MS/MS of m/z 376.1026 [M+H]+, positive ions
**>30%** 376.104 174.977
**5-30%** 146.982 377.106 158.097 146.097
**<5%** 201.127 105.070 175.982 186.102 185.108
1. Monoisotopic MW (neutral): 375.0950
2. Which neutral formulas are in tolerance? C19H16ClF2N3O (+0.9 ppm), C21H20Cl2FN (-1.0 ppm), C15H17N7OS2 (+4.6 ppm), C10H22ClN5O6S (-7.0 ppm); 130 CHNOPSFCl formulas within 10 ppm
3. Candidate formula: C19H16ClF2N3O
4. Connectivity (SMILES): c1c(F)c(F)cc(Cl)c1C(=O)Nc1cnn(-c2cc(C)ccc2C)c1C
5. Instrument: Bruker timsTOF Pro 2
6. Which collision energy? stepped 20/40/60 eV
7. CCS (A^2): 189.4
